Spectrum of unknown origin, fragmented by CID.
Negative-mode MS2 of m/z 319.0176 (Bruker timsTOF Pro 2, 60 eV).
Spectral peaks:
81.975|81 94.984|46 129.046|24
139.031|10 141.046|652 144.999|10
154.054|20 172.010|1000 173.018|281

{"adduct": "[M-H]-", "formula": "C12H9ClN6OS", "smiles": "s1c(Cl)ccc1-c1ncccc1NC(=O)Cn1cnnn1"}
